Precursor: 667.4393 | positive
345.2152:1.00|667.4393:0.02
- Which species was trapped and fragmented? [2M+Na]+
- Formula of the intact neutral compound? C18H30N2O3
- formula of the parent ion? C36H60N4NaO6+
- Instrument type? Bruker timsTOF Pro 2
- CE: 20 eV
- CCS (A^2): 265.6
